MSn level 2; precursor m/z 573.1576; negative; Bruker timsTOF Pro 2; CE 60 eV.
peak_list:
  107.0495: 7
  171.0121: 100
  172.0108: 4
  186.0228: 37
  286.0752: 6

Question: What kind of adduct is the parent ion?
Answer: [2M-H]-
Question: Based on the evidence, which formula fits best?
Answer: C12H17NO5S
Question: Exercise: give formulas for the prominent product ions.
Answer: 186.0228 C7H8NO3S-; 171.0121 C7H7O3S-; 107.0495 C7H7O-
Question: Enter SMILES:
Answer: COc1ccc(S(=O)(=O)NC(C(=O)O)C(C)C)cc1
